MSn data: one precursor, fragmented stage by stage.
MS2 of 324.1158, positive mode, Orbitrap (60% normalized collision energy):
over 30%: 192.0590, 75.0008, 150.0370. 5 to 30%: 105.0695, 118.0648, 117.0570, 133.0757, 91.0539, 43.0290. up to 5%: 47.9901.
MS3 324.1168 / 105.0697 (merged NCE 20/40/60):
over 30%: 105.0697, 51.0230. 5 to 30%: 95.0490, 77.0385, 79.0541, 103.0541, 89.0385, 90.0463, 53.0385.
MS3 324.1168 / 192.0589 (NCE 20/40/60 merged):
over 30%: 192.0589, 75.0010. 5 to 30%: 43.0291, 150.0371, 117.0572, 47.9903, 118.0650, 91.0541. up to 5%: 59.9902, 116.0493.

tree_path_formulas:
C18H18N3OS+, minus C10H9N3OS gives C8H9+
C18H18N3OS+, minus C9H8O gives C9H10N3S+
adduct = [M+H]+
formula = C18H17N3OS
smiles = Cc1ccccc1-c1nnc(NC(=O)CCc2ccccc2)s1
